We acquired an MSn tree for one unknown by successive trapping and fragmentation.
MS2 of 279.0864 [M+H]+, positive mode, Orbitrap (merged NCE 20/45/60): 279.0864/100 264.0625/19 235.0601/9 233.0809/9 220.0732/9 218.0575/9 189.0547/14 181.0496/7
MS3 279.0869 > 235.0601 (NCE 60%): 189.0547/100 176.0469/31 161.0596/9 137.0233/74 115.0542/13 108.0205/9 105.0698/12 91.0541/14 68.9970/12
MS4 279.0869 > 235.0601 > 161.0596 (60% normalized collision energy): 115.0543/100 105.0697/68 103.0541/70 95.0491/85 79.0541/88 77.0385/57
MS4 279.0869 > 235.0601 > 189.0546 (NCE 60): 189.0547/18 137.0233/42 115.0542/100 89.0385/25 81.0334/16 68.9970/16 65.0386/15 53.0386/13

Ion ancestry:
C14H15O6+ -(C2H4O)-> C12H11O5+ -(C2H2O3)-> C10H9O2+
C14H15O6+ -(C2H4O)-> C12H11O5+ -(CH2O2)-> C11H9O3+
1. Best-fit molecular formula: C14H14O6
2. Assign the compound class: Organoheterocyclic compounds > Benzopyrans > 1-benzopyrans
3. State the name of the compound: 3-(5,7-dimethoxy-4-oxochromen-2-yl)propanoic acid
4. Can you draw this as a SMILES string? COc1cc(OC)c2c(=O)cc(CCC(=O)O)oc2c1
